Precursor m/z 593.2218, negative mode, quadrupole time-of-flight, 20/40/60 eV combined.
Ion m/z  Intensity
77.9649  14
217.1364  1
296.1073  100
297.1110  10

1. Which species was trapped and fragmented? [2M-H]-
2. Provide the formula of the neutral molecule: C13H19N3O3S
3. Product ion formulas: 296.1073 C13H18N3O3S-, 77.9649 NO2S-
4. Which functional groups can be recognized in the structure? amide; aniline nitrogen; sulfonamide; benzene ring
5. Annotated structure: CC(C)(C)C(=O)Nc1ccc2c(c1)N(S(N)(=O)=O)CC2
